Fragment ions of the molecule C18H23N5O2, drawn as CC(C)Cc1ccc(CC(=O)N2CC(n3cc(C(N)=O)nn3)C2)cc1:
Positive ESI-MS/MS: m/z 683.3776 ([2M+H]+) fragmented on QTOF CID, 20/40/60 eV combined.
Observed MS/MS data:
# peak_mz	abundance	ion
147.1176	0.070	C11H15+
173.1329	0.027
224.1420	0.086
230.1543	0.032	C15H20NO+
253.1694	0.123
342.1925	1.000	C18H24N5O2+
